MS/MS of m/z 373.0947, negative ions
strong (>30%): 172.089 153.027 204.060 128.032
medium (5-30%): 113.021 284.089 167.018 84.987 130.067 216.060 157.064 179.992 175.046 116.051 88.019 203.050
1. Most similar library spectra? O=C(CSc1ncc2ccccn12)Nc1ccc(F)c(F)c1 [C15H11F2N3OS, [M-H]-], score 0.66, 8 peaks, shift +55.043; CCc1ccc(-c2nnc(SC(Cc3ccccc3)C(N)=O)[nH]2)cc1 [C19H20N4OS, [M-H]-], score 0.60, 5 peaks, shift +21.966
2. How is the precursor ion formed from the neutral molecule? [M-H]-
3. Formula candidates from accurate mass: C17H23FO4S2 (-0.5 ppm), C18H16F2N4OS (+1.8 ppm), C17H20F2O5S (+5.4 ppm), C14H25Cl2FN2O2S (+5.9 ppm); 140 CHNOPSFCl formulas within 10 ppm
4. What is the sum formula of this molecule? C18H16F2N4OS
5. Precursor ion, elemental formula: C18H15F2N4OS-
6. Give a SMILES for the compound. CCc1ccc(-c2nnc(SCC(=O)Nc3ccc(F)c(F)c3)[nH]2)cc1
7. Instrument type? Bruker timsTOF Pro 2
8. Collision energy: 60 eV
9. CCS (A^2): 190.5
